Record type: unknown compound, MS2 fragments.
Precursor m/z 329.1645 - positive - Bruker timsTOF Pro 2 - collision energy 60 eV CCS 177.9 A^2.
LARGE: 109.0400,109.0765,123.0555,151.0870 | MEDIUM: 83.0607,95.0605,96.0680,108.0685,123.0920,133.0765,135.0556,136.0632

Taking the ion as [M+H]+, the neutral mass is 329.1645 - 1.0073 = 328.1572 Da.
Neutral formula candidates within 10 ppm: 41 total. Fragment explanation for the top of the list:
C12H18F2N8O +0.2 ppm, 100%
C14H24N4O3S +1.0 ppm, 100%
C22H20N2O -1.0 ppm, 100%
C14H22ClFN6 -1.9 ppm, 100%
C19H21FN2O2 -4.5 ppm, 100%
Fragments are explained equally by C14H24N4O3S and C22H20N2O; identified formula C14H24N4O3S (+1.0 ppm, RDBE 5).
Reading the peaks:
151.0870 C8H11N2O+, loss of C6H14N2O2S
136.0632 C7H8N2O+, loss of C7H17N2O2S
135.0556 C7H7N2O+, loss of C7H18N2O2S
133.0765 C8H9N2+, loss of C6H16N2O3S
123.0920 C7H11N2+, loss of C7H14N2O3S
109.0765 C6H9N2+, loss of C8H16N2O3S
109.0400 C5H5N2O+, loss of C9H20N2O2S
108.0685 C6H8N2+, loss of C8H17N2O3S
83.0607 C4H7N2+, loss of C10H18N2O3S
Possible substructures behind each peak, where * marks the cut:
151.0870 *C(=O)c1c(C)n[nH]c1C(C)C
123.0920 *c1c(C)n[nH]c1C(C)C
109.0400 *C(=O)c1c(C)n[nH]c1*
83.0607 *c1[nH]nc(C)c1*
The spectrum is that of N-ethyl-1-[3-methyl-5-(propan-2-yl)-1H-pyrazole-4-carbonyl]pyrrolidine-3-sulfonamide, C14H24N4O3S, SMILES CCNS(=O)(=O)C1CCN(C(=O)c2c(C)n[nH]c2C(C)C)C1.
Note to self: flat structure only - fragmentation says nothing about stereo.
